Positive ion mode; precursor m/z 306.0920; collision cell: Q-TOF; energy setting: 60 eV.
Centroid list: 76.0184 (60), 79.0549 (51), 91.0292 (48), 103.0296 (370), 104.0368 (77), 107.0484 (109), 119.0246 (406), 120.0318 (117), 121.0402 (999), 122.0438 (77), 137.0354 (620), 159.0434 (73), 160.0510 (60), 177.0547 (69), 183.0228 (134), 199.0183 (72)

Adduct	[M+H]+
Formula	C14H15N3O3S
Name	4-{5-[(cyclopent-2-en-1-yl)methyl]-1,2,4-oxadiazol-3-yl}-2-methanesulfonylpyridine
Smiles	CS(=O)(=O)c1cc(-c2noc(CC3C=CCC3)n2)ccn1
